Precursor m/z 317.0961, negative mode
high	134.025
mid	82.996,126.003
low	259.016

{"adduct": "[M-H]-", "formula": "C16H18N2O3S", "fragments": "134.025 C7H4NO2-; 126.003 C5H4NOS-; 82.996 C4H3S-", "groups": "amide; benzene ring; thiophene", "smiles": "CC(C)(C)Oc1ccccc1NC(=O)c1cc(C(N)=O)cs1", "instrument": "Bruker timsTOF Pro 2", "collision_energy": "60 eV", "ccs": "176.3"}
